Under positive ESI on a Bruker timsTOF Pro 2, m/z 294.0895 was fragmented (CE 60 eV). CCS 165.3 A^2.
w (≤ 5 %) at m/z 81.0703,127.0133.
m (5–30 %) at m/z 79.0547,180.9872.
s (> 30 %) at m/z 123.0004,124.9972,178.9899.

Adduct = [M+H]+
Neutral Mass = 293.0819
Formula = C15H16ClNO3
Rdbe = 8
Groups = amide; alcohol; benzene ring; furan; aryl chloride
Smiles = C1CC1C(C)(CO)NC(=O)c1oc2ccccc2c1Cl
